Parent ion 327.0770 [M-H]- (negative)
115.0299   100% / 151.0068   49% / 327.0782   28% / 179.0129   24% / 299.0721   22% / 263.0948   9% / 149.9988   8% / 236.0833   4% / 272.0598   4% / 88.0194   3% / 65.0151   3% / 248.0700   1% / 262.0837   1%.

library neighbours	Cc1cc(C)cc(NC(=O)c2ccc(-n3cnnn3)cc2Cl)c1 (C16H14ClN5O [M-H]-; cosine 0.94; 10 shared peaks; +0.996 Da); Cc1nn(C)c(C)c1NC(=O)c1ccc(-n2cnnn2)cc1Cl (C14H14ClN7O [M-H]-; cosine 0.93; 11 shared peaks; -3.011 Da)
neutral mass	328.0839
formula	C15H13ClN6O
precursor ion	C15H12ClN6O-
fragments	179.0129 C7H4ClN4-, 115.0299 C7H3N2-, 88.0194 C6H2N-
smiles	Cc1ccc(NC(=O)c2ccc(-n3cnnn3)cc2Cl)c(C)n1
instrument	Bruker timsTOF Pro 2
collision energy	20/40/60 eV combined
ccs	179.8
